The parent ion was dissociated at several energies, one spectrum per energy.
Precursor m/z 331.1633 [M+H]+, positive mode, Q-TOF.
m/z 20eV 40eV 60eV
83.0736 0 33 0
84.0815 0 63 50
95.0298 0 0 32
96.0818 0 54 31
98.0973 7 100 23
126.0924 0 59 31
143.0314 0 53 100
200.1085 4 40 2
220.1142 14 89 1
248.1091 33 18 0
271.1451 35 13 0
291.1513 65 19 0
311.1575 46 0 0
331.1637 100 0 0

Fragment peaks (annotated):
311.1575 C16H21F2N2O2+; 291.1513 C16H20FN2O2+; 271.1451 C16H19N2O2+; 248.1091 C14H15FNO2+; 126.0924 C7H12NO+; 98.0973 C6H12N+; 96.0818 C6H10N+; 84.0815 C5H10N+
Elemental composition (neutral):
C16H21F3N2O2
Elucidated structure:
CNCC1CCN(C(=O)C(C)Oc2ccccc2C(F)(F)F)C1
